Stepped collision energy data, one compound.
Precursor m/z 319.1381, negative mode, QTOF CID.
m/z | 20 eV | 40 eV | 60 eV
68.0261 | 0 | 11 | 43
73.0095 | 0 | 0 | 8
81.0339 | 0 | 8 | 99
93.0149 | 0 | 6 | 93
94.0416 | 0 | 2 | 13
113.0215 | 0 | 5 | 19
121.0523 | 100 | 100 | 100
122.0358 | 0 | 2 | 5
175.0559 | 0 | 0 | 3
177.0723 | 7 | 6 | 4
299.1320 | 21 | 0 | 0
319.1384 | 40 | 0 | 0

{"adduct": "[M-H]-", "fragments": "299.1320 C16H16FN4O-; 121.0523 C5H5N4-; 113.0215 C6H3F2-; 94.0416 C4H4N3-; 93.0149 C6H2F-; 68.0261 C2H2N3-", "formula": "C16H18F2N4O", "smiles": "O=C(CCc1nnc[nH]1)NC1(c2ccc(F)cc2F)CCCC1"}
